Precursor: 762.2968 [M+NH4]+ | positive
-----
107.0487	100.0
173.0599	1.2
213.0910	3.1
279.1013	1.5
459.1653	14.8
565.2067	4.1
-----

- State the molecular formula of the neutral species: C37H44O16
- Which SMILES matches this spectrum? O1C(CO)C(O)C(O)C(O)C1Oc1ccc(COC(=O)C(O)(Cc2ccc(O)cc2)C(C)OC(=O)C(O)(Cc2ccc(O)cc2)C(C)OC(C)=O)cc1
- Instrument: Orbitrap ID-X
- Which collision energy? 20% (normalized)
